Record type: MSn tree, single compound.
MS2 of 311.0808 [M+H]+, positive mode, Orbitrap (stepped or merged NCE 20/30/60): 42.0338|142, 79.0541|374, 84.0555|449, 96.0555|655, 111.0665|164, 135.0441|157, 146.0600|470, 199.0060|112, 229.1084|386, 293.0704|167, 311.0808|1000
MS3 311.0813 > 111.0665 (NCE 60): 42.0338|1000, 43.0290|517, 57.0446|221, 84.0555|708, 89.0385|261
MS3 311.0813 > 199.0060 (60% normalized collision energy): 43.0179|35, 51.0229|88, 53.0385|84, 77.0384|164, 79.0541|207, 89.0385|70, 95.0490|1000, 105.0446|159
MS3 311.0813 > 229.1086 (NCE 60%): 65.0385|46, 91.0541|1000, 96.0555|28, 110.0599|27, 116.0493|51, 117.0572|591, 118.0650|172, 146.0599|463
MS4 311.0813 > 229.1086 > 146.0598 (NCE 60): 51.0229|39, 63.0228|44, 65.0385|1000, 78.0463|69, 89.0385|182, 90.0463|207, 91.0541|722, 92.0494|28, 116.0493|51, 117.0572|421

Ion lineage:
C12H15N4O4S+ -(C8H8O4S)-> C4H7N4+
C12H15N4O4S+ -(C4H8N4)-> C8H7O4S+
{"formula": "C12H14N4O4S", "smiles": "c1(C(=O)O)ccc(S(=O)(=O)NCc2nncn2C)cc1C", "name": "2-methyl-4-{[(4-methyl-4H-1,2,4-triazol-3-yl)methyl]sulfamoyl}benzoic acid"}
